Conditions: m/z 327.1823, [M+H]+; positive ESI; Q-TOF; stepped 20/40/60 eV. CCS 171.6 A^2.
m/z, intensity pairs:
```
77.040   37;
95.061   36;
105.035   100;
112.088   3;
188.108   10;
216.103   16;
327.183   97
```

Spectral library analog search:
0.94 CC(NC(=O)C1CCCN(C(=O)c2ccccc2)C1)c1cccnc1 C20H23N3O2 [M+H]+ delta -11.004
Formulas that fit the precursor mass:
C12H28Cl2N6 (-0.7 ppm), C18H22N4O2 (+2.3 ppm), C14H27FO7 (+2.9 ppm), C13H28FN2O4P (-6.3 ppm), C14H28ClFN2O3 (-6.8 ppm); 33 CHNOPSFCl formulas within 10 ppm
Composition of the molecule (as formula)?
C18H22N4O2
Please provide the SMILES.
Cn1nccc1CNC(=O)C1CCN(C(=O)c2ccccc2)CC1
